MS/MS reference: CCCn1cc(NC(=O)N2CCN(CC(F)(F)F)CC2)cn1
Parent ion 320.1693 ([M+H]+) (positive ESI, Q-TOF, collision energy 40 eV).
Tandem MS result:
- +++ (30-100%): 110.0353; 152.0824
- ++ (5-30%): 126.0531; 169.0953
